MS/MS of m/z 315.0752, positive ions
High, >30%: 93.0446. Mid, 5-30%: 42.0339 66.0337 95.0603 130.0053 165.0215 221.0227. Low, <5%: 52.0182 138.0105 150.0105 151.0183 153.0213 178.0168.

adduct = [M+H]+
neutral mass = 314.0683
formula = C14H11ClN6O
groups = amide; pyridine; pyrazole; pyrimidine; aryl chloride
smiles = C(=O)(Nc1ccn(-c2ncccc2Cl)n1)c1ccnc(C)n1
instrument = Orbitrap ID-X
collision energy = 60% (normalized)
